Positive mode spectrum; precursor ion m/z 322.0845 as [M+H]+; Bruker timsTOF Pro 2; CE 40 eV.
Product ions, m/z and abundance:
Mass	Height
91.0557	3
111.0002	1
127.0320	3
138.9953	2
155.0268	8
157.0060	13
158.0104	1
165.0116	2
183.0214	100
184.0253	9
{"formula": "C16H16ClNO4", "smiles": "O=C1CC2(CCC2)C(=O)N1Cc1cc2c(cc1Cl)OCCO2", "name": "6-[(7-chloro-2,3-dihydro-1,4-benzodioxin-6-yl)methyl]-6-azaspiro[3.4]octane-5,7-dione"}
